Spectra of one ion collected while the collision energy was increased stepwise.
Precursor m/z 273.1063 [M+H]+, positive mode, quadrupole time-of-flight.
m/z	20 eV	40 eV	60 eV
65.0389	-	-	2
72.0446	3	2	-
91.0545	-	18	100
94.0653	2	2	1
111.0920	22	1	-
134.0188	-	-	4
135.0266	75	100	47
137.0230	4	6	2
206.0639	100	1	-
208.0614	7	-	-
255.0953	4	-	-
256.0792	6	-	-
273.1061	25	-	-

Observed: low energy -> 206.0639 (C11H12NOS+) base peak; high energy -> 91.0545 (C7H7+) base peak.
What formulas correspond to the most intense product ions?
206.0639 C11H12NOS+, 135.0266 C8H7S+, 111.0920 C6H11N2+, 91.0545 C7H7+
Molecular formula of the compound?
C15H16N2OS
Annotation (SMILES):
O=C(NCCn1cccc1)C1CSc2ccccc21
